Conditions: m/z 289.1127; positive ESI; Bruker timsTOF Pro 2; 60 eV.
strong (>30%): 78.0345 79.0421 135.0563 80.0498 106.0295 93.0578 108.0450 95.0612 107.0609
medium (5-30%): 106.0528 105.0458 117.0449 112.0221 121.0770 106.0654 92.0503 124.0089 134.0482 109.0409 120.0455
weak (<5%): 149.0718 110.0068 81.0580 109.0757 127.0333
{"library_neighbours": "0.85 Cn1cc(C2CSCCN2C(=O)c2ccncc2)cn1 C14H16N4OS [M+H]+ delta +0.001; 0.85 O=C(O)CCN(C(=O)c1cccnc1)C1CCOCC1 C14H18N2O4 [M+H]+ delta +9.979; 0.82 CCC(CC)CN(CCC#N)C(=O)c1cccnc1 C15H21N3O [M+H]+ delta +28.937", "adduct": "[M+H]+", "formula": "C14H16N4OS", "fragments": "135.0563 C7H7N2O+; 106.0295 C6H4NO+; 80.0498 C5H6N+; 79.0421 C5H5N+; 78.0345 C5H4N+", "smiles": "Cn1cc(C2CSCCN2C(=O)c2cccnc2)cn1", "name": "3-(1-methyl-1H-pyrazol-4-yl)-4-(pyridine-3-carbonyl)thiomorpholine"}
